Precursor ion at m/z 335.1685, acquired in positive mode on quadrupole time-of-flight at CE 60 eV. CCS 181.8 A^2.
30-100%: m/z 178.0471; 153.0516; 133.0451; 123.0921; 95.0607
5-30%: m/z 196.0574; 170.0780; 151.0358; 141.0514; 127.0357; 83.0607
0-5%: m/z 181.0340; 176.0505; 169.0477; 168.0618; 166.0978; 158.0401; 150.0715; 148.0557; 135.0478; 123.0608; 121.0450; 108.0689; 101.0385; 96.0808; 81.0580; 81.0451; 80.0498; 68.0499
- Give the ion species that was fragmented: [M+H]+
- What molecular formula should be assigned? C17H20F2N4O
- Major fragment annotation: 178.0471 C10H6F2N+, 153.0516 C9H7F2+, 151.0358 C9H5F2+, 133.0451 C9H6F+, 127.0357 C7H5F2+, 123.0921 C7H11N2+, 95.0607 C5H7N2+, 83.0607 C4H7N2+
- Going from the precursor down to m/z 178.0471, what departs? C7H15N3O
- Which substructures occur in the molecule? urea, benzene ring, pyrazole, aryl fluoride
- Structural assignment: Cc1cnn(CCCNC(=O)N2CCc3c(F)cc(F)cc3C2)c1
- Can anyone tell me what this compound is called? 5,7-difluoro-N-[3-(4-methyl-1H-pyrazol-1-yl)propyl]-1,2,3,4-tetrahydroisoquinoline-2-carboxamide
